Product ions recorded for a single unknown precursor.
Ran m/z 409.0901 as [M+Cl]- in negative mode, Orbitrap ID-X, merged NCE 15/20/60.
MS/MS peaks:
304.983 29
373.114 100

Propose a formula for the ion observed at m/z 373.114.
C18H18FN4O2S-
Formula:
C18H19FN4O2S
Note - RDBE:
11
Identify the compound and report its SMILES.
O=C(Cn1c(-c2ccc(F)cc2)c(C)sc1=O)Nc1cn(C)nc1CC
